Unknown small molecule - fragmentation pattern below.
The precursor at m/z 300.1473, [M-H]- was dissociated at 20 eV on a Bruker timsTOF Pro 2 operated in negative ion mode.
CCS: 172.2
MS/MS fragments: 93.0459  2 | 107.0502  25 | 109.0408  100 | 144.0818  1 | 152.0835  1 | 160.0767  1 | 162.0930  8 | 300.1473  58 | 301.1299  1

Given [M-H]-, one obtains M = 300.1473 + 1.0073 = 301.1546 Da.
For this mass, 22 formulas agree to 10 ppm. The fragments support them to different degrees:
C15H19N5O2 +2.3 ppm, 99%
C10H20ClN9 +5.2 ppm, 99%
C10H17F2N9 -9.7 ppm, 99%
Coverage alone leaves C15H19N5O2 and C10H20ClN9 tied. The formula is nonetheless C15H19N5O2 (+2.3 ppm, RDBE 9).
Assigned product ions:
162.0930 C10H12NO-, loss of C5H6N4O
109.0408 C5H5N2O-, loss of C10H13N3O
107.0502 C7H7O-, loss of C8H11N5O
Hence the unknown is Cc1ccc2c(c1)CN(Cc1cn(CC(N)=O)nn1)CCO2, corresponding to C15H19N5O2.
